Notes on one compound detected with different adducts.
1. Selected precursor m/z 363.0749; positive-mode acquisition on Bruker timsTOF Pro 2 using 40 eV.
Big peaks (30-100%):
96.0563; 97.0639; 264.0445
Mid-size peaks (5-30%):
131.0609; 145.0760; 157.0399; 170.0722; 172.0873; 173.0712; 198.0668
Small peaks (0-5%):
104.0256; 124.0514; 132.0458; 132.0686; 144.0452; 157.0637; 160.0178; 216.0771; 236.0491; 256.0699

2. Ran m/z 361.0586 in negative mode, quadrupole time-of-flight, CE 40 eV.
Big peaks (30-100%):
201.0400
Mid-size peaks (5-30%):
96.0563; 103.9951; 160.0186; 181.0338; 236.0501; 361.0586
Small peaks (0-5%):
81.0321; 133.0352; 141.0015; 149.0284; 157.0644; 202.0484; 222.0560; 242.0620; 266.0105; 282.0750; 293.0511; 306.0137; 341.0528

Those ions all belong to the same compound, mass 362.0676 from 363.0749 as [M+H]+; 362.0659 from 361.0586 as [M-H]-.
Formula	C13H13F3N4O3S
Fragments	from the [M+H]+ precursor, 264.0445 C11H10N3O3S+; 236.0491 C10H10N3O2S+; 160.0178 C4H6N3O2S+
Name	3-[(1-methyl-1H-pyrazol-3-yl)sulfamoyl]-N-(2,2,2-trifluoroethyl)benzamide
Smiles	Cn1ccc(NS(=O)(=O)c2cccc(C(=O)NCC(F)(F)F)c2)n1
